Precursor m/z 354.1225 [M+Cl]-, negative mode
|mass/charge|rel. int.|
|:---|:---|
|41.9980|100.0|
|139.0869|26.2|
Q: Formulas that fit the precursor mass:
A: C16H21N3O4 (-0.3 ppm), C12H25F3NO3P (+2.1 ppm), C13H22FN3O5 (-3.9 ppm), C17H17N7 (-4.5 ppm); 16 CHNOPSFCl formulas within 5 ppm
Q: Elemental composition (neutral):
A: C16H21N3O4
Q: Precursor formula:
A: C16H21ClN3O4-
Q: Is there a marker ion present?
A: 41.9980 = cyanate
Q: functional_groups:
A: amide, methoxy, benzene ring
Q: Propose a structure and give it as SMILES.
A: CCC(CC)C(=O)Nc1nonc1-c1ccc(OC)c(OC)c1
Q: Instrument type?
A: Orbitrap ID-X
Q: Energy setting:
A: NCE 60
